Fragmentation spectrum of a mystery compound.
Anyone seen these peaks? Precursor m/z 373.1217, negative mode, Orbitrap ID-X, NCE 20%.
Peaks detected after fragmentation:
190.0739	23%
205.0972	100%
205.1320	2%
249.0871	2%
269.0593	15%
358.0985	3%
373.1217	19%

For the [M-H]- case the neutral comes to 373.1217 + 1.0073 = 374.1290 Da.
Taking C19H22N2O4S from the 61 candidates at 5 ppm (-2.8 ppm error, RDBE 10).
Diagnostic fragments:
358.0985 C18H18N2O4S-, loss of a methyl radical (CH3)
269.0593 C11H13N2O4S-, loss of C8H8
205.0972 C11H13N2O2-, loss of C8H8O2S
190.0739 C10H10N2O2-, loss of C9H11O2S
Possible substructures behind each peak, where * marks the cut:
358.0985 *Oc1ccc(NS(=O)(=O)CCc2ccccc2)cc1N1CCCC1=O
269.0593 *S(=O)(=O)Nc1ccc(OC)c(N2CCCC2=O)c1
205.0972 *Nc1ccc(OC)c(N2CCCC2=O)c1
190.0739 *Nc1ccc(O*)c(N2CCCC2=O)c1
Note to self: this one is S(=O)(=O)(CCc1ccccc1)Nc1ccc(OC)c(N2CCCC2=O)c1, C19H22N2O4S.
